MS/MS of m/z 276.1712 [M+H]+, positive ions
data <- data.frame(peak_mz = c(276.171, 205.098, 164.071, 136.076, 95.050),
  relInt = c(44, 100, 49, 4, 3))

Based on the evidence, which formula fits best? C15H21N3O2. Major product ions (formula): 205.098 C11H13N2O2+, 164.071 C9H10NO2+, 136.076 C8H10NO+. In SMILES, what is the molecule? C(#N)CC(CC)NC(=O)c1ccc(CN2CCCC2)o1. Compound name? N-(1-cyanobutan-2-yl)-5-[(pyrrolidin-1-yl)methyl]furan-2-carboxamide. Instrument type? Bruker timsTOF Pro 2. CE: 20 eV. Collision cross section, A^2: 163.5.
